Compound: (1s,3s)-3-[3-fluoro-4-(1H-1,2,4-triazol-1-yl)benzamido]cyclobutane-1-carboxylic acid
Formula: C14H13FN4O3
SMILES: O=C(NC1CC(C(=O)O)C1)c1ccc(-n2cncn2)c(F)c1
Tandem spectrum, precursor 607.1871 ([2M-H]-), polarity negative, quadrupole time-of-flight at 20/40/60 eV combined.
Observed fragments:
LARGE (above 30% of base peak) | 303.090
MEDIUM (5-30%) | 162.047, 259.100
SMALL (below 5%) | 231.069
Ion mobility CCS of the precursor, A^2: 236.2
